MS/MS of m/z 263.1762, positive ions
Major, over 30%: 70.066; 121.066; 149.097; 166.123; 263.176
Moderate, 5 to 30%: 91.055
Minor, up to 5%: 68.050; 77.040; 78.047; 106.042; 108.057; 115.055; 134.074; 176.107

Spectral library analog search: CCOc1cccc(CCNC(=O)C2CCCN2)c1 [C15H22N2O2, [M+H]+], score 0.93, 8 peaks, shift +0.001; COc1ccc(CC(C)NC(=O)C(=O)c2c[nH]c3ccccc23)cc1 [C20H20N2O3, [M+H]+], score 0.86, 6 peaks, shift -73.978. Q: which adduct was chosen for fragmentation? [M+H]+. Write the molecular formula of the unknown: C15H22N2O2. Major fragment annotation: 166.123 C10H16NO+, 149.097 C10H13O+, 121.066 C8H9O+, 91.055 C7H7+, 77.040 C6H5+, 70.066 C4H8N+. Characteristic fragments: 91.055 = benzyl/tropylium; 77.040 = phenyl; 70.066 = pyrrolinium (proline/pyrrolidine immonium). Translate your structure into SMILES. COc1cccc(CC(C)NC(=O)C2CCCN2)c1. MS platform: Bruker timsTOF Pro 2. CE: stepped 20/40/60 eV. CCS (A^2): 159.3.
